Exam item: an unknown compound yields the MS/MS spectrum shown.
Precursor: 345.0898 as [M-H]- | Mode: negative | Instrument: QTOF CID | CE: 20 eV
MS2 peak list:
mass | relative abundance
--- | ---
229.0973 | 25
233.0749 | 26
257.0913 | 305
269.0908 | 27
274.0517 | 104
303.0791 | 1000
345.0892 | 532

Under [M-H]-, neutral M equals 345.0898 + 1.0073 = 346.0971 Da.
101 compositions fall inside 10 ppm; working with C15H17F3N2O2S (+2.3 ppm; RDBE 7).
Taking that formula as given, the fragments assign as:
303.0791 C13H14F3N2OS-, loss of ketene (C2H2O)
274.0517 C12H11F3NOS-, loss of C3H5NO
257.0913 C12H12F3N2O-, loss of C3H4OS
Fragment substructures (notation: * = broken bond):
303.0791 *N1CSCC1C(=O)NC(C)(c1ccccc1)C(F)(F)F
274.0517 *SCC(*)C(=O)NC(C)(c1ccccc1)C(F)(F)F
Answer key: 3-acetyl-N-(1,1,1-trifluoro-2-phenylpropan-2-yl)-1,3-thiazolidine-4-carboxamide (C15H17F3N2O2S); SMILES CC(=O)N1CSCC1C(=O)NC(C)(c1ccccc1)C(F)(F)F
